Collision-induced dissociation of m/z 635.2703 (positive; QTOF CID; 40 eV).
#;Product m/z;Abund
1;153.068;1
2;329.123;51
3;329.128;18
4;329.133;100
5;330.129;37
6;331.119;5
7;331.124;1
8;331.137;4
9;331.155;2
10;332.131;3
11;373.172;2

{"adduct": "[2M+Na]+", "formula": "C16H22N2O2S", "precursor_ion": "C32H44N4NaO4S2+", "rdbe": "7", "smiles": "CCC(CC)C(NC(=O)c1c(C)noc1C)c1cccs1"}
